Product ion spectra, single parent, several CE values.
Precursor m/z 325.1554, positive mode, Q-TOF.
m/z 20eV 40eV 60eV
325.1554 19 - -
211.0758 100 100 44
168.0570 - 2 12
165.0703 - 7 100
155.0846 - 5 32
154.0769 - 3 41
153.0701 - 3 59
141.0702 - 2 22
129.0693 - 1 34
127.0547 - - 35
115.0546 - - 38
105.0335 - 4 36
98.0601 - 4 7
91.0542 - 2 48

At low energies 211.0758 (C14H11O2+) dominates the spectrum; 165.0703 (C13H9+) does so at high energies.
What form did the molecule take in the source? [M+H]+. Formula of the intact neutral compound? C19H20N2O3. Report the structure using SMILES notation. C(c1ccccc1)c1ccc(O)c(C(=O)NC2CCC(=O)NC2)c1.
